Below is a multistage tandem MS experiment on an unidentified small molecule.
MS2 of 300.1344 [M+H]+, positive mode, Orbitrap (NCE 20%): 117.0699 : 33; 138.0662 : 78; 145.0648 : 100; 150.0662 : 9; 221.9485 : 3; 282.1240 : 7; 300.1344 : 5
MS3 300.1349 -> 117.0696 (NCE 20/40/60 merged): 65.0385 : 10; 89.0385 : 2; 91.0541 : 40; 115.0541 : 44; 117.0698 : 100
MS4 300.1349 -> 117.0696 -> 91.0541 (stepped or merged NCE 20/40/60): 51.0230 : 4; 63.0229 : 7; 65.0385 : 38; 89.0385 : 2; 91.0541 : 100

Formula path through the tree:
C16H18N3O3+ -(C7H9N3O3)-> C9H9+ -(C2H2)-> C7H7+
1. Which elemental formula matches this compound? C16H17N3O3
2. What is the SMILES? Cc1cc(C(=O)NCC(Cc2ccccc2)C(=O)O)ncn1
